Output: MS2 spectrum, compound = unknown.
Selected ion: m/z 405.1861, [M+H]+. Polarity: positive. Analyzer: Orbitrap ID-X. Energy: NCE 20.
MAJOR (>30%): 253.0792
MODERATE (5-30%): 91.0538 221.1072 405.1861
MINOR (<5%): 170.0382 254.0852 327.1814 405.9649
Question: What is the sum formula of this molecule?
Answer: C22H24N6S
Question: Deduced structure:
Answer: c12ccccc1nc(CSc1nnnn1C1CCCCC1)n2Cc1ccccc1
